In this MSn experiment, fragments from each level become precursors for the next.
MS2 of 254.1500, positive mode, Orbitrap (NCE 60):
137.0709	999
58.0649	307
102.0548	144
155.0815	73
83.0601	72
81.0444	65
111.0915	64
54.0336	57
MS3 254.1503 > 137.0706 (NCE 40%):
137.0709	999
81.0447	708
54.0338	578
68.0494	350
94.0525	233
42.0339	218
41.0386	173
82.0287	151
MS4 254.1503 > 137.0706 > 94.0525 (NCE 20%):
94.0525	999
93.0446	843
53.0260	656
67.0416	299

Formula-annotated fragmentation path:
C12H20N3O3+ -(C5H11NO2)-> C7H9N2O+ -(C2H3O)-> C5H6N2+
1. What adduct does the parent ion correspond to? [M+H]+
2. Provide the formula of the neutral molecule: C12H19N3O3
3. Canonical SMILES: c1c(CC)nn(C)c1C(=O)N(CC)CCC(=O)O
